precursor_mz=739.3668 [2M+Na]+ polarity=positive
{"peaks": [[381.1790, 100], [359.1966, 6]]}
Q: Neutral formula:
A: C20H26N2O4
Q: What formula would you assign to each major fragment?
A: 381.1790 C20H26N2NaO4+
Q: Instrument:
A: Bruker timsTOF Pro 2
Q: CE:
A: 20 eV
Q: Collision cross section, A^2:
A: 267.2
